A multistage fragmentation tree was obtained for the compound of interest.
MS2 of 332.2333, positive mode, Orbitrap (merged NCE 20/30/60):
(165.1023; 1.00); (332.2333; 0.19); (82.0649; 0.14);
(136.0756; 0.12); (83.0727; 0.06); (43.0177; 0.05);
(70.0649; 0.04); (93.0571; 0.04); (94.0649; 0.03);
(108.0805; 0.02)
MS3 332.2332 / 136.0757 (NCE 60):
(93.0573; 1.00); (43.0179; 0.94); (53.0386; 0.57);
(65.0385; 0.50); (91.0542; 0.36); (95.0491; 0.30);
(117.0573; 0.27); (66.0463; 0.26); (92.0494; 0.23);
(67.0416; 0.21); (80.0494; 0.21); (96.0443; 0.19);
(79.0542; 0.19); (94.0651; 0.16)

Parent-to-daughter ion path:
C19H30N3O2+, minus C11H20N2O gives C8H10NO+
- PRECURSOR_TYPE: [M+H]+
- Which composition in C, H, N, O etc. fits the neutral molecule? C19H29N3O2
- Proposed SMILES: Cc1cc(C2CCCN2CC(=O)N2CCCC3CCCCC32)no1
